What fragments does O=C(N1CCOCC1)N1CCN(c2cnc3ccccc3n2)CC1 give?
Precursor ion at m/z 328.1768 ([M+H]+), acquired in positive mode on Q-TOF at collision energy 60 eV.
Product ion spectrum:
mz,intensity,formula
70.0289,100,C3H4NO+
102.0341,32,
114.0552,24,C5H8NO2+
118.0656,14,
129.0454,71,C8H5N2+
145.0767,83,
170.0717,20,C10H8N3+
172.0881,16,C10H10N3+
CCS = 172.8
